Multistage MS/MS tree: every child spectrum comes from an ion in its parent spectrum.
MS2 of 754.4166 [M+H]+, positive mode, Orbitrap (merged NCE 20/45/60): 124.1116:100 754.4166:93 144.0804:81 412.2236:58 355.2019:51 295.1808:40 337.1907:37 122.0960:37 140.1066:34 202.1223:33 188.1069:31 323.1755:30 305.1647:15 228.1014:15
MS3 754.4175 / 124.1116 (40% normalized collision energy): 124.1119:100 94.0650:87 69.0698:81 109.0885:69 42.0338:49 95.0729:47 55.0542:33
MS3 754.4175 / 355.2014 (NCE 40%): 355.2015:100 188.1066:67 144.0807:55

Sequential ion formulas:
C43H56N5O7+, minus C35H42N4O7 gives C8H14N+
C43H56N5O7+, minus C22H29N3O4 gives C21H27N2O3+
formula: C43H55N5O7
np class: Alkaloids > Tryptophan alkaloids > Aspidosperma-Iboga hybrid type (Vinca alkaloids)
smiles: CCC1(O)CC2CN(CCc3c([nH]c4ccccc34)C(C(=O)OC)(c3cc4c(cc3OC)N(C)C3C(O)(C(N)=O)C(O)C5(CC)C=CCN6CCC43C65)C2)C1
name: Desacetylvinblastine amide
